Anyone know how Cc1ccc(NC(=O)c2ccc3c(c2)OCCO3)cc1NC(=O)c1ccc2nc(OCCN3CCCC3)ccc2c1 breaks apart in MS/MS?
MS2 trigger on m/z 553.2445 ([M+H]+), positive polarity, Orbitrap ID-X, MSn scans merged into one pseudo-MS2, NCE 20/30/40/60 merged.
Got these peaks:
44.049,"0.02"
55.054,"0.10"
56.049,"0.34"
96.081,"0.02"
98.096,"1.00"
